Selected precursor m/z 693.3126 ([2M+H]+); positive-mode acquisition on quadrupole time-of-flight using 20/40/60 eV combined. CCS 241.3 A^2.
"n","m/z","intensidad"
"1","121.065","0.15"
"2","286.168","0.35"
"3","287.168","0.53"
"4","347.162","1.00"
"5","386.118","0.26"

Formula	C18H22N2O5
Smiles	COc1ccc(CN2CC(C(=O)OCC3CCNC3=O)CC2=O)cc1
